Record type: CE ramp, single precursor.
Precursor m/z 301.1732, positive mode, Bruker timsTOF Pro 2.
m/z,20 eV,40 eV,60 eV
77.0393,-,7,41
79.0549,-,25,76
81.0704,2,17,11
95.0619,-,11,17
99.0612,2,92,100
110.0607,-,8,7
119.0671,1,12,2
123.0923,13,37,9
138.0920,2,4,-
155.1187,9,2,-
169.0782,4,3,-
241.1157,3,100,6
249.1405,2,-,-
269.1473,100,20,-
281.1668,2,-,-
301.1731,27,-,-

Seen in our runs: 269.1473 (C14H19F2N2O+) tops the low-energy scan, 99.0612 (C6H8F+) tops the high-energy scan.
1. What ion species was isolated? [M+H]+
2. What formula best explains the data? C15H22F2N2O2
3. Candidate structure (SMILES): COCCC1(c2noc(C3CCCC(F)(F)C3)n2)CCC1
